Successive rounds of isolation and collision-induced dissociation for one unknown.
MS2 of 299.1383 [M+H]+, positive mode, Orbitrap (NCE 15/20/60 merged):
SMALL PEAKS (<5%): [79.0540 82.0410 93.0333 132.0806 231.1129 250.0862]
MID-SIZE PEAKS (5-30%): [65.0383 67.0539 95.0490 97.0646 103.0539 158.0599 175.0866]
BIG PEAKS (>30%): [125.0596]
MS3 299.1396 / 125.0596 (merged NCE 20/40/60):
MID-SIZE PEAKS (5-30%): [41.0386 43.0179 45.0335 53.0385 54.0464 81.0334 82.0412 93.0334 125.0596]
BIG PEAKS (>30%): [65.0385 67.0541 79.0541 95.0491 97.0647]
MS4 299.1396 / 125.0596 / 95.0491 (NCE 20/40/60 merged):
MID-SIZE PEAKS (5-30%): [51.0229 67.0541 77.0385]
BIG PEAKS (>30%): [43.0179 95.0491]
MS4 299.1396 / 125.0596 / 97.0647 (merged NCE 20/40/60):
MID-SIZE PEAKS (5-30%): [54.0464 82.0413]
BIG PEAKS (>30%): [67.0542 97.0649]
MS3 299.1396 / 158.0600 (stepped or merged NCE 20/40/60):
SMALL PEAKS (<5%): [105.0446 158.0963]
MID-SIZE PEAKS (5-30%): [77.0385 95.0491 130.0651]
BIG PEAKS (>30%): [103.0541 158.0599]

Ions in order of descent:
C17H19N2O3+, minus C10H10N2O gives C7H9O2+, minus CH2O gives C6H7O+
C17H19N2O3+, minus C10H10N2O gives C7H9O2+, minus CO gives C6H9O+
C17H19N2O3+, minus C7H11NO2 gives C10H8NO+
Q: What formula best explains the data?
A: C17H18N2O3
Q: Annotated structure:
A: COCC(NC(=O)c1cc2cccc(C)c2[nH]1)c1ccco1
